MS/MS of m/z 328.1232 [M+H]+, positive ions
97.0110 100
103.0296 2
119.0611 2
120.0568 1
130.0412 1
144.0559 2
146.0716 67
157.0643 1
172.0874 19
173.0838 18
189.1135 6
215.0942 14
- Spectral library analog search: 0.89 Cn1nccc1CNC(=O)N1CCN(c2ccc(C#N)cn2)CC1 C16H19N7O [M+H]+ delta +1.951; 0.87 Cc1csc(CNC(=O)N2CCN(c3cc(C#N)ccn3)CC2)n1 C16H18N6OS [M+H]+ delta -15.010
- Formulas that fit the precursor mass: C16H17N5OS (+1.7 ppm), C12H22FNO6S (+2.3 ppm), C14H24Cl2FNO2 (-2.7 ppm), C8H16ClF2N9O (+7.6 ppm), C9H18FN5O7 (-9.5 ppm); 50 CHNOPSFCl formulas within 10 ppm
- Predicted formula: C16H17N5OS
- Peak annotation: 215.0942 C11H11N4O+; 189.1135 C10H13N4+; 173.0838 C9H9N4+; 172.0874 C10H10N3+; 146.0716 C8H8N3+; 97.0110 C5H5S+
- Please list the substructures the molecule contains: nitrile, urea, pyridine, piperazine, thiophene
- Which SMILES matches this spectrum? N#Cc1ccnc(N2CCN(C(=O)NCc3cccs3)CC2)c1
- MS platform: Bruker timsTOF Pro 2
- Energy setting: 40 eV
- Collision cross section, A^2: 166.6
